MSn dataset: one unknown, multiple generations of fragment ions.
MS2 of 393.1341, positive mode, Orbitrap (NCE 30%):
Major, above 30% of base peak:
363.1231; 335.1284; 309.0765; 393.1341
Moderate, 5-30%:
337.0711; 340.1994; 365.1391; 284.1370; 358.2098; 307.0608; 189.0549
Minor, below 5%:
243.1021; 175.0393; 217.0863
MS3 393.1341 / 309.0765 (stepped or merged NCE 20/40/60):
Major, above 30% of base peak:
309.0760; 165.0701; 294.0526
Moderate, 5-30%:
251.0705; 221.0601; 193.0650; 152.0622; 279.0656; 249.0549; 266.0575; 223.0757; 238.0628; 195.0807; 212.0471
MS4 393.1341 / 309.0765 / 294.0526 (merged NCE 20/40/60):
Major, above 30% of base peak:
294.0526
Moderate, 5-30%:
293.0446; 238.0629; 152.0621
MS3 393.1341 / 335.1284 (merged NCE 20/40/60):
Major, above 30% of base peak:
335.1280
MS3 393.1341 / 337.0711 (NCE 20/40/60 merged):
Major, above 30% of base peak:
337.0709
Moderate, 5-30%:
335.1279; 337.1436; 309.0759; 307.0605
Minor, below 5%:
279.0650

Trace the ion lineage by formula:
C23H21O6+, minus C5H8O gives C18H13O5+, minus CH3 gives C17H10O5+
C23H21O6+, minus C2H2O2 gives C21H19O4+
C23H21O6+, minus C4H8 gives C19H13O6+
Determine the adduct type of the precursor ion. [M+H-H2O]+
Which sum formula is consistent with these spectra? C23H22O7
Class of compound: Isoflavonoids / Rotenoids
Metabolite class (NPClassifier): Shikimates and Phenylpropanoids; Isoflavonoids; Rotenoids
Identity: Usararotenoid C
Translate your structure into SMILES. COc1ccc2c(c1CC=C(C)C)OC1COc3cc4c(cc3C1(O)C2=O)OCO4
